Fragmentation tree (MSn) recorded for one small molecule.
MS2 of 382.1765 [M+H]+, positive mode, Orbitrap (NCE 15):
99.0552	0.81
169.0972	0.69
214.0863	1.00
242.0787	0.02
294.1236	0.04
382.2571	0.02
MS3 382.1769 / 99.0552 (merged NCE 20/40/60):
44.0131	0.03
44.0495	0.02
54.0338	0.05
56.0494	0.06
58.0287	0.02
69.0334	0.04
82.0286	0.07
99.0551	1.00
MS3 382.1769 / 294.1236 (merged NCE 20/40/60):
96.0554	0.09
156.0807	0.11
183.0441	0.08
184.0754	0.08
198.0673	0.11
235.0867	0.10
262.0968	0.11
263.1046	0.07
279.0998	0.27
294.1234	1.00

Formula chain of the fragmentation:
C21H24N3O4+, minus C17H17NO3 gives C4H7N2O+
C21H24N3O4+, minus C4H8O2 gives C17H16N3O2+
formula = C21H23N3O4
smiles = C(C)(C)C(=O)NN=C(C)CC(=O)Nc1cc2oc3ccccc3c2cc1OC
